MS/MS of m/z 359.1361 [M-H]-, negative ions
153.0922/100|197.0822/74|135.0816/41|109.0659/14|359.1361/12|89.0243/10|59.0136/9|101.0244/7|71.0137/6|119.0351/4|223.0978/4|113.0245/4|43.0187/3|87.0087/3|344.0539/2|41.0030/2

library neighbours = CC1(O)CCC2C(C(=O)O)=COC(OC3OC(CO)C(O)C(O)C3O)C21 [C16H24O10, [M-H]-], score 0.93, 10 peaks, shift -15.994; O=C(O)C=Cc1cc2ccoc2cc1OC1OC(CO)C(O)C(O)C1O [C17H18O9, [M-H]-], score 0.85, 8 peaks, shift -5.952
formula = C16H24O9
fragments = 197.0822 C10H13O4-; 153.0922 C9H13O2-; 135.0816 C9H11O-; 109.0659 C7H9O-; 101.0244 C4H5O3-; 89.0243 C3H5O3-; 71.0137 C3H3O2-; 59.0136 C2H3O2-
diagnostic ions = 113.0245 = hexuronic-acid or hexose ring fragment, 59.0136 = acetate or sugar cross-ring ion
np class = Terpenoids > Monoterpenoids
name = 8-Epideoxyloganic acid
smiles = CC1CCC2C(C(=O)O)=COC(OC3OC(CO)C(O)C(O)C3O)C12
instrument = Orbitrap ID-X
collision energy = NCE 30
